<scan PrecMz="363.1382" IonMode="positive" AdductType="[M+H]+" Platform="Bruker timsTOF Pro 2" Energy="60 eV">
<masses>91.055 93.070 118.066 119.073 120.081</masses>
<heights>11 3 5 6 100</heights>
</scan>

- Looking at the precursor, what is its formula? C18H23N2O4S+
- Which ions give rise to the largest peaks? 120.081 C8H10N+, 119.073 C8H9N+, 118.066 C8H8N+, 93.070 C7H9+, 91.055 C7H7+
- m/z 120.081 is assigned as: C8H10N+
- Predicted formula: C18H22N2O4S
- In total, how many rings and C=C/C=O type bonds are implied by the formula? 9
- What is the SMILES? Cc1ccc(N(CCC(=O)NCCO)S(=O)(=O)c2ccccc2)cc1
